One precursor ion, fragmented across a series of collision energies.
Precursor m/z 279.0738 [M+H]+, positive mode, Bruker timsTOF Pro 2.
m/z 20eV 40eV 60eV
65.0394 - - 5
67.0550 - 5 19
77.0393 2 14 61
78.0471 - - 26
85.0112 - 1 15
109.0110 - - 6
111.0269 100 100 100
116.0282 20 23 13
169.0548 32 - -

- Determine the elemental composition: C12H14N4S2
- Top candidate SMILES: Cc1nnc(SCCC#N)n1CCc1cccs1
